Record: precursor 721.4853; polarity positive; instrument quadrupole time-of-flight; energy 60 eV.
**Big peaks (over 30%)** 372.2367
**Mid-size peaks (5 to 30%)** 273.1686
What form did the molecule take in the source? [2M+Na]+. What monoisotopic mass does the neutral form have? 349.2478. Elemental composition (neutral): C18H31N5O2. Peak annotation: 372.2367 C18H31N5NaO2+; 273.1686 C13H22N4NaO+. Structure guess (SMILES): O=C(NCC(C)C)N1CCCC(CC(=O)Nc2cnn(C(C)C)c2)C1.
